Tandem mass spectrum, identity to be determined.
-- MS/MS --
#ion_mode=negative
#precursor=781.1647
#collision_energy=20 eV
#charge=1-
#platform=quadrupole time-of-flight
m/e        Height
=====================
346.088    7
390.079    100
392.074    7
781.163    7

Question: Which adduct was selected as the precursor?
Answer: [2M-H]-
Question: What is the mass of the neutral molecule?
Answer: 391.0856
Question: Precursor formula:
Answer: C32H43Cl2N2O12S2-
Question: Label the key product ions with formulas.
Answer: 390.079 C16H21ClNO6S-, 346.088 C15H21ClNO4S-
Question: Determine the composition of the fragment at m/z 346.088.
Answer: C15H21ClNO4S-
Question: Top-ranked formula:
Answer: C16H22ClNO6S
Question: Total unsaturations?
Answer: 6
Question: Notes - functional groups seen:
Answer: carboxylic acid, alcohol, sulfonamide, benzene ring, aryl chloride
Question: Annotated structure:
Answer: CC(C)(CNS(=O)(=O)c1ccc(C(=O)O)c(Cl)c1)C1(O)CCOCC1
